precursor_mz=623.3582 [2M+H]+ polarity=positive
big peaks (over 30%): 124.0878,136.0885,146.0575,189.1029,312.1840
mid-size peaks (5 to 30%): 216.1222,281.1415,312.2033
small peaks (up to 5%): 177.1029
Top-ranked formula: C17H21N5O. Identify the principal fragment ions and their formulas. 312.1840 C17H22N5O+; 281.1415 C16H17N4O+; 189.1029 C11H13N2O+; 136.0885 C7H10N3+; 124.0878 C6H10N3+. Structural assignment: Cc1cnc(NCC2CC(=O)N(C)C2c2ccncc2)nc1C. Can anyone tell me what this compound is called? (4S,5R)-4-{[(4,5-dimethylpyrimidin-2-yl)amino]methyl}-1-methyl-5-(pyridin-4-yl)pyrrolidin-2-one. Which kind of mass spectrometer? Bruker timsTOF Pro 2. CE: 60 eV. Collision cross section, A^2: 254.9.
